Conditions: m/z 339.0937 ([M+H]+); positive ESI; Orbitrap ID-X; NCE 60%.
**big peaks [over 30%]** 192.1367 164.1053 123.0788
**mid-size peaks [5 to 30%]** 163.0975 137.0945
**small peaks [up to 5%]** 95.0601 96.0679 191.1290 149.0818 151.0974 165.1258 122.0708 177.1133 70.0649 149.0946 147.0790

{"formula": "C14H18N4O2S2", "smiles": "c1(C)nc(N2CCCC2)nc(C)c1NS(=O)(=O)c1cccs1"}
